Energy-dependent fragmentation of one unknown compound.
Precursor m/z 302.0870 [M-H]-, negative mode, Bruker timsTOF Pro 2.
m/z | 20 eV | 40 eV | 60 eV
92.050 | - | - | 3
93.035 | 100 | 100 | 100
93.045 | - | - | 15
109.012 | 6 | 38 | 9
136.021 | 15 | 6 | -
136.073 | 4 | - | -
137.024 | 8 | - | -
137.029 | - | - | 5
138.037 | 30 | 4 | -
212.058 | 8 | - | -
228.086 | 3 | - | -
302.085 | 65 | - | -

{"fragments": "138.037 C7H8NS-; 136.021 C7H6NS-; 109.012 C6H5S-; 93.035 C6H5O-", "formula": "C16H17NO3S", "name": "2-(2-{4H,5H,6H,7H-thieno[3,2-c]pyridin-5-yl}ethoxy)benzoic acid", "smiles": "O=C(O)c1ccccc1OCCN1CCc2sccc2C1"}
